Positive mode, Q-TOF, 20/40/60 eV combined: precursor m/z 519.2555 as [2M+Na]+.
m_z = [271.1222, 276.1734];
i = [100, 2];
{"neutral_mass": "248.1325", "formula": "C14H17FN2O", "precursor_ion": "C28H34F2N4NaO2+", "rdbe": "7"}
